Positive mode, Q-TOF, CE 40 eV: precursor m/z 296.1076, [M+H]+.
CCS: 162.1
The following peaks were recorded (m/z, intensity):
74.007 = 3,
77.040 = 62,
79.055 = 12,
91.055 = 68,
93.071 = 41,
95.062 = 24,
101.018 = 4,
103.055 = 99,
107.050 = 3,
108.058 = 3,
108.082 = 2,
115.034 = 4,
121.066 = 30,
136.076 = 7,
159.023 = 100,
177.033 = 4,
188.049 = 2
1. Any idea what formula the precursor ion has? C13H18N3O3S+
2. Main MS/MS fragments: 121.066 C8H9O+, 103.055 C8H7+, 93.071 C7H9+, 91.055 C7H7+, 77.040 C6H5+
3. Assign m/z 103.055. C8H7+
4. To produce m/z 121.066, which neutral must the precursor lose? C5H9N3O2S
5. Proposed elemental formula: C13H17N3O3S
6. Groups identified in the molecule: sulfonamide, pyrrolidine, furan, imidazole
7. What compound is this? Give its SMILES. c1ccoc1C1CCCN1S(=O)(=O)c1cn(C)c(C)n1
